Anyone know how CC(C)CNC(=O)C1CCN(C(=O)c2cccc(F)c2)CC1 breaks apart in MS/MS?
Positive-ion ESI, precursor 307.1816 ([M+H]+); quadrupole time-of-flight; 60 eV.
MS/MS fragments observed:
- Strong [above 30% of base peak]: 95.029,123.025
- Medium [5-30%]: 74.015,75.023
Collision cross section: 174.9
